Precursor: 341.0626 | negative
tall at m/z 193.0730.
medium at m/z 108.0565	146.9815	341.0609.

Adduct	[M-H]-
Neutral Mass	342.0695
Candidate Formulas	C14H13ClF2N4O2 (+1.1 ppm), C10H15FN2O10 (-3.5 ppm), C8H14F4N2O8 (+3.6 ppm); 112 CHNOPSFCl formulas within 10 ppm
Formula	C14H13ClF2N4O2
Precursor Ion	C14H12ClF2N4O2-
Groups	amide; benzene ring; aryl fluoride; aryl chloride
Name	2-chloro-3,6-difluoro-N-{[(2R,5S)-5-(1H-1,2,4-triazol-5-yl)oxolan-2-yl]methyl}benzamide
Smiles	c1n[nH]c(C2CCC(CNC(=O)c3c(F)ccc(F)c3Cl)O2)n1
Instrument	Bruker timsTOF Pro 2
Collision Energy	20/40/60 eV combined
Ccs	168.7
